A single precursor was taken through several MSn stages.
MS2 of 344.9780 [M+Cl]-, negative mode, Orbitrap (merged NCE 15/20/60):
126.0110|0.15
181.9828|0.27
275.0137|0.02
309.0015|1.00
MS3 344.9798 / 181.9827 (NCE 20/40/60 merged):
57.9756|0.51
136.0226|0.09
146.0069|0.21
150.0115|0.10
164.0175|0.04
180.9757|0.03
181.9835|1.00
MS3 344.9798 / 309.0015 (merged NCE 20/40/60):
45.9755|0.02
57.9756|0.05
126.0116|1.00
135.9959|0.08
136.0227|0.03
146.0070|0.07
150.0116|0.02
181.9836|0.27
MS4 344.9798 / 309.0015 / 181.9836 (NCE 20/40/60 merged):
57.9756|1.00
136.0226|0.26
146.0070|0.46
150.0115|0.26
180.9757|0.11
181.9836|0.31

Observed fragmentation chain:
C14H12Cl3N2S-, minus C6H7Cl2N gives C8H5ClNS-
C14H12Cl3N2S-, minus ClH gives C14H11Cl2N2S-, minus C6H6ClN gives C8H5ClNS-
1. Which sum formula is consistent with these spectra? C14H12Cl2N2S
2. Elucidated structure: S=C(NCc1cccc(Cl)c1)Nc1ccc(Cl)cc1
